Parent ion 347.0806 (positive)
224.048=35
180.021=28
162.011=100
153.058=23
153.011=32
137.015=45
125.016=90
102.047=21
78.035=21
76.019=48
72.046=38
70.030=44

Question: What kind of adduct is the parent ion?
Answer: [M+H]+
Question: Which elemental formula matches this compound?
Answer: C17H15ClN2O4
Question: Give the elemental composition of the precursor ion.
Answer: C17H16ClN2O4+
Question: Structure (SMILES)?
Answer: O=C(O)c1ccc(C(=O)N2CCOC(c3ccc(Cl)cc3)C2)cn1
Question: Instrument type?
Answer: Bruker timsTOF Pro 2
Question: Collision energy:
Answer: 60 eV
Question: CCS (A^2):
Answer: 178.9
